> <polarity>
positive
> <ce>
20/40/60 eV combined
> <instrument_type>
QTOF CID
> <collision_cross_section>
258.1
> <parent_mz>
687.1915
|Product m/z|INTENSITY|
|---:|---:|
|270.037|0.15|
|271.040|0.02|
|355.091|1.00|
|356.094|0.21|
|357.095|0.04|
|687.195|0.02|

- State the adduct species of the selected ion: [2M+Na]+
- Formula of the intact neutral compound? C16H16N2O6
- What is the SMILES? CN(CCC(=O)O)C(=O)c1ncoc1-c1ccc2c(c1)OCCO2
